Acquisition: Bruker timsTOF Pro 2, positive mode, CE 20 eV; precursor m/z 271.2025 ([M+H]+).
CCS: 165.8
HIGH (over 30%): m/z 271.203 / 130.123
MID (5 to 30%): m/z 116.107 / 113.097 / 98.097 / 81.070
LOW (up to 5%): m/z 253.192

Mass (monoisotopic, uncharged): 270.1943. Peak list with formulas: 253.192 C14H25N2O2+; 130.123 C7H16NO+; 116.107 C6H14NO+; 113.097 C7H13O+; 98.097 C6H12N+; 81.070 C6H9+. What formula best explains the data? C14H26N2O3. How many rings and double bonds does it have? 3. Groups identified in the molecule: alcohol; methoxy; urea. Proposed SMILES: COC1CCCC(NC(=O)NCC2CCC(O)C2)C1.
